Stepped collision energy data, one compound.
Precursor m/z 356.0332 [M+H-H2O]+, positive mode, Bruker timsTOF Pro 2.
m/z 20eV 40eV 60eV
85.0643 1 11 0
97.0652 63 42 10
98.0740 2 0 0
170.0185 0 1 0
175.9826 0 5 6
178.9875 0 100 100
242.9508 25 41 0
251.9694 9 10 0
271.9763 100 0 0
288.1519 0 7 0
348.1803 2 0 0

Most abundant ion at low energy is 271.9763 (C8H6ClF3NO2S+); at high energy it is 178.9875 (C7H3ClF3+).
{"fragments": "271.9763 C8H6ClF3NO2S+, 251.9694 C8H5ClF2NO2S+, 242.9508 C7H3ClF3O2S+, 178.9875 C7H3ClF3+, 97.0652 C6H9O+, 85.0643 C5H9O+", "formula": "C13H15ClF3NO4S", "smiles": "CC1OCCC1(O)CNS(=O)(=O)c1ccc(Cl)cc1C(F)(F)F"}
